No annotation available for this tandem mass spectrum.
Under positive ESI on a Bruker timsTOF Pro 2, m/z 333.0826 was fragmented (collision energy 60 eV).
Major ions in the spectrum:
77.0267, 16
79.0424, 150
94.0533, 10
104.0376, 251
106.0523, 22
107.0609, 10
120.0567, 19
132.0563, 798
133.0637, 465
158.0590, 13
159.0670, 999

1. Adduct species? [M+H]+
2. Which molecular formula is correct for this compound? C15H13FN4O2S
3. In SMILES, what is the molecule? Cc1ccc(S(=O)(=O)Nc2cnccc2-n2cccn2)c(F)c1
